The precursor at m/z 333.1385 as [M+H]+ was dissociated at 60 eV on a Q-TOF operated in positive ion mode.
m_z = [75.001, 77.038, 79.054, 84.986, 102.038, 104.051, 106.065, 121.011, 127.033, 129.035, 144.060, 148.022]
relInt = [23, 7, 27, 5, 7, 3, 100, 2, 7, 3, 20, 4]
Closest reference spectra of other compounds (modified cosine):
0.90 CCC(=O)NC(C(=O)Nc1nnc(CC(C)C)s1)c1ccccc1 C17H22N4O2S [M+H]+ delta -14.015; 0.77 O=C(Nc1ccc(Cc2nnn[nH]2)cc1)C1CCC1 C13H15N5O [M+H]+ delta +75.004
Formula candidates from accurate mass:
C16H20N4O2S (+1.6 ppm), C15H22ClFN2O3 (+2.8 ppm), C23H21Cl (-5.9 ppm), C10H20ClF3N6O (-8.1 ppm); 64 CHNOPSFCl formulas within 10 ppm
Molecular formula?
C16H20N4O2S
Major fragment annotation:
144.060 C5H10N3S+; 129.035 C9H5O+; 127.033 C5H7N2S+; 106.065 C7H8N+; 104.051 C7H6N+; 84.986 C2HN2S+; 79.054 C6H7+; 77.038 C6H5+
Tentative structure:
CCC(=O)NC(C(=O)Nc1nnc(C(C)C)s1)c1ccccc1
